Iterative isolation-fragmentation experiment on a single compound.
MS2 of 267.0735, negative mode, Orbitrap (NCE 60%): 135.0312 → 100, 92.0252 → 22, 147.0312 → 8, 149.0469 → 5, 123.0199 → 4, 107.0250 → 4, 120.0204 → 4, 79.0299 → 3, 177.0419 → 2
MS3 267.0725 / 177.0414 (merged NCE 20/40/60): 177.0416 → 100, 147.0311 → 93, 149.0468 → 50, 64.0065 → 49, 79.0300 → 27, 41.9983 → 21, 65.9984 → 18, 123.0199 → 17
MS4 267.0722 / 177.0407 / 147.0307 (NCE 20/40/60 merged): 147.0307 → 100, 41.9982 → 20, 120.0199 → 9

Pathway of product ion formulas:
C10H11N4O5-, minus C3H6O3 gives C7H5N4O2-, minus CH2O gives C6H3N4O-
PRECURSOR_TYPE: [M-H]-
Assigned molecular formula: C10H12N4O5
Propose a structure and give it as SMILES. c1nc(O)c2cnn(C3OC(CO)C(O)C3O)c2n1
